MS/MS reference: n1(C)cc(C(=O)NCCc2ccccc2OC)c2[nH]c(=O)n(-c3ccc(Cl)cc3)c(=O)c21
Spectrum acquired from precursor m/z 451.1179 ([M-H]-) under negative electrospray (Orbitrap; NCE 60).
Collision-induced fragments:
peak_mz: 41.9982 106.0172 106.0424 119.0501 121.0404 135.0562 136.0513 138.0673 148.0149 149.0227 164.0463 274.0389 283.0962 298.1195 304.0142 317.0442
rel. int.: 27 14 13 10 100 10 35 11 10 96 85 31 60 10 15 18
